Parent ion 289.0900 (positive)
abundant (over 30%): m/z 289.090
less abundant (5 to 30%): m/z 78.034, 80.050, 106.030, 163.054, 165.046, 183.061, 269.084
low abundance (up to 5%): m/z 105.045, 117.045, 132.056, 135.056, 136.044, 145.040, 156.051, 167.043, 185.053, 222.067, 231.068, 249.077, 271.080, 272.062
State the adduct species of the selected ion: [M+H]+. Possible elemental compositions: C14H10F2N4O (+1.6 ppm), C16H16O3S (+2.5 ppm), C7H17ClN4O6 (-3.3 ppm), C10H17N4O2PS (+6.0 ppm), C9H19ClFN2O3P (+7.4 ppm); 43 CHNOPSFCl formulas within 10 ppm. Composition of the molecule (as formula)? C14H10F2N4O. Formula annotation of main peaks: 269.084 C14H10FN4O+, 249.077 C14H9N4O+, 106.030 C6H4NO+, 80.050 C5H6N+, 78.034 C5H4N+. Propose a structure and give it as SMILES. O=C(Nc1ccc2[nH]c(C(F)F)nc2c1)c1cccnc1. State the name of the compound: N-[2-(difluoromethyl)-1H-1,3-benzodiazol-5-yl]pyridine-3-carboxamide. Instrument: Bruker timsTOF Pro 2. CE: stepped 20/40/60 eV. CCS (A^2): 169.5.
